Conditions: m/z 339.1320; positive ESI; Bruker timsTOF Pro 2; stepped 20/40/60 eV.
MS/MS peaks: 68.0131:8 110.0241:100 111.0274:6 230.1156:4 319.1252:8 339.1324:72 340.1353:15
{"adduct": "[M+H]+", "precursor_ion": "C17H18F3N2O2+", "formula": "C17H17F3N2O2", "smiles": "c1(C(=O)N2CCC(c3ccc(C(F)(F)F)cc3)CC2)ncoc1C"}
